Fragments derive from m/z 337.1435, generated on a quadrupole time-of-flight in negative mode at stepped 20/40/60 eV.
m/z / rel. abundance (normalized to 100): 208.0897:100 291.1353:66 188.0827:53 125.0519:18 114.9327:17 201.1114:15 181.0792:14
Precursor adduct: [M+HCOO]-
What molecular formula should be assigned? C13H17FN6O
Suggested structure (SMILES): CCc1ncnc(N2CCC(O)(Cn3ccnn3)C2)c1F
Name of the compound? 1-(6-ethyl-5-fluoropyrimidin-4-yl)-3-[(1H-1,2,3-triazol-1-yl)methyl]pyrrolidin-3-ol
